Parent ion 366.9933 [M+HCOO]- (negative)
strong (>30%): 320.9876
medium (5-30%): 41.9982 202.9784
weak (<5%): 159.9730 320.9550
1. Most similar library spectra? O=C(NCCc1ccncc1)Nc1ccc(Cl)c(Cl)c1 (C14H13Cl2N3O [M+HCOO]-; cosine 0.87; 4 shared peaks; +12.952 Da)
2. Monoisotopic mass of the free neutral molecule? 321.9946
3. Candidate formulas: C19H8Cl2O (-0.4 ppm), C11H12Cl2N2O3S (+1.6 ppm), C16H7N2O2PS (-4.6 ppm); 51 CHNOPSFCl formulas within 5 ppm
4. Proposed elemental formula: C11H12Cl2N2O3S
5. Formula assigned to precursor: C12H13Cl2N2O5S-
6. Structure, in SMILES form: O=C(Nc1ccc(Cl)c(Cl)c1)NC1CCS(=O)(=O)C1
7. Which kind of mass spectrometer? Orbitrap ID-X
8. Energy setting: NCE 15%
